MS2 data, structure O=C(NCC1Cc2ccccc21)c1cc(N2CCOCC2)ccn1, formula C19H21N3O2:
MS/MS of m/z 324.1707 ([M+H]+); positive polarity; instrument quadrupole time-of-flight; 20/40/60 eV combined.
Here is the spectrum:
   Product m/z      Rel. Int.     Annotation
        78.034              2         C5H4N+
        80.050              2         C5H6N+
        91.054             22          C7H7+
        92.052              6
       115.054             44          C9H7+
       117.070             56          C9H9+
       119.061              3        C7H7N2+
       133.077              2        C8H9N2+
       135.092              3       C8H11N2+
       137.072              2       C7H9N2O+
       163.087             63      C9H11N2O+
       191.082              2    C10H11N2O2+
       208.109              5    C10H14N3O2+
       220.108              2    C11H14N3O2+
       306.160              3     C19H20N3O+
       324.171            100    C19H22N3O2+
